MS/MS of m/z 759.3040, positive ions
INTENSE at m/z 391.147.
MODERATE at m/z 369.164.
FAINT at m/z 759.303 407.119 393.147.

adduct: [2M+Na]+
formula: C18H25FN2O3S
instrument: Bruker timsTOF Pro 2
collision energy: 20 eV
ccs: 260.0
